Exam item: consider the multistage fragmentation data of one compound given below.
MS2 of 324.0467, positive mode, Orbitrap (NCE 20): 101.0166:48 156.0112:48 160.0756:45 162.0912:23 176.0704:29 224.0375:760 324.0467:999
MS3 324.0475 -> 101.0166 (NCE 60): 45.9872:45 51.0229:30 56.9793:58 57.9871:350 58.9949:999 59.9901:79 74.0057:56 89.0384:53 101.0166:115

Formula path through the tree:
C13H14N3O3S2+ -(C10H9NO3S)-> C3H5N2S+
{"adduct": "[M+H]+", "formula": "C13H13N3O3S2", "smiles": "O=C(Nc1ccc(S(=O)(=O)Nc2nccs2)cc1)C1CC1"}
